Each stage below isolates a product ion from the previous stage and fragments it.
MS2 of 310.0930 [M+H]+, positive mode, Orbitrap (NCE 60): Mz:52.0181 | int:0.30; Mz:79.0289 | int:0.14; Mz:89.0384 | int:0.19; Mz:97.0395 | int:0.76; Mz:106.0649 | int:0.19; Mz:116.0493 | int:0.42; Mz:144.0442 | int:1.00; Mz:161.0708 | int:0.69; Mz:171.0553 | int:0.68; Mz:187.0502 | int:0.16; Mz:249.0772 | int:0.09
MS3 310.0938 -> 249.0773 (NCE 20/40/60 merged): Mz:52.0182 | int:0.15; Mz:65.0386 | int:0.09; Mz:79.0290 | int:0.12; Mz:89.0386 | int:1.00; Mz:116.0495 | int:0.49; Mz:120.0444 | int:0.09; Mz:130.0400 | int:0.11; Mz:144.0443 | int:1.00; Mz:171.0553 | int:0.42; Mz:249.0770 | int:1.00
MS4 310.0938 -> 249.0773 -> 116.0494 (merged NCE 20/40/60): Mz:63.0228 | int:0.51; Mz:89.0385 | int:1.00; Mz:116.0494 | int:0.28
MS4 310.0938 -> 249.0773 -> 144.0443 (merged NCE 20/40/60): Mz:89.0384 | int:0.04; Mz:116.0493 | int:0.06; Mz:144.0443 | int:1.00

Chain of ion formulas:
C15H12N5O3+ -(CH3NO2)-> C14H9N4O+ -(C6H3N3O)-> C8H6N+
C15H12N5O3+ -(CH3NO2)-> C14H9N4O+ -(C5H3N3)-> C9H6NO+
Molecular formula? C15H11N5O3
Structure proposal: c1(NC(=O)c2nccnc2C(N)=O)cccc(-c2ncco2)c1
